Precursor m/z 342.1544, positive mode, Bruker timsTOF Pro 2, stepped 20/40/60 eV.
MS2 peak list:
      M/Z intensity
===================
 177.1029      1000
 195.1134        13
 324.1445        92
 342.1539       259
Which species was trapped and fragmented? [M+H]+
Which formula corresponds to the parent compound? C15H18F3N5O
Structure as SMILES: O=C(Nc1ccn(CC(F)(F)F)n1)c1cc(C2CCCCC2)n[nH]1
